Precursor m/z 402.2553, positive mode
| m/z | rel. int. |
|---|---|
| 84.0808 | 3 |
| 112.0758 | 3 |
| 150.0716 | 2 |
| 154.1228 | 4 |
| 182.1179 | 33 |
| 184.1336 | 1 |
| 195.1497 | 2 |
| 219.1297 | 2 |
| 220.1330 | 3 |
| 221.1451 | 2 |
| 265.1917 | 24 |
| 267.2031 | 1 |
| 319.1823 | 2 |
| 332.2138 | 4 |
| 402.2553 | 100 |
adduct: [M+H]+
neutral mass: 401.2479
formula: C23H32FN3O2
smiles: CCCC(=O)N1CCCC(C(=O)N2CCC(N3CCc4cc(F)ccc43)CC2)C1
instrument: Orbitrap ID-X
collision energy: 20% (normalized)
